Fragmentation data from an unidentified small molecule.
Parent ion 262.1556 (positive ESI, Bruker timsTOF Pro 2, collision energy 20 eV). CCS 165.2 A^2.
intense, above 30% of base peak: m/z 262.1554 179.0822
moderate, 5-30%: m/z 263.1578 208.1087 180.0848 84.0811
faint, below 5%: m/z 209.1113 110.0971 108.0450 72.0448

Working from [M+H]+: M = 262.1556 - 1.0073 = 261.1483 Da.
Taking C14H19N3O2 from the 8 candidates at 10 ppm (+2.3 ppm error, RDBE 7).
Main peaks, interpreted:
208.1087 C10H14N3O2+, loss of C4H6
179.0822 C9H11N2O2+, loss of C5H9N
110.0971 C7H12N+, loss of C7H8N2O2
108.0450 C6H6NO+, loss of C8H14N2O
84.0811 C5H10N+, loss of C9H10N2O2
Rough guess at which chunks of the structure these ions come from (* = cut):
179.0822 *CCNC(=O)c1cc(C2CC2)no1
110.0971 *CCN1CC=CCC1
108.0450 *c1cc(C2CC2)no1
84.0811 *N1CC=CCC1
Record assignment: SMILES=c1(C(=O)NCCN2CC=CCC2)cc(C2CC2)no1; formula=C14H19N3O2
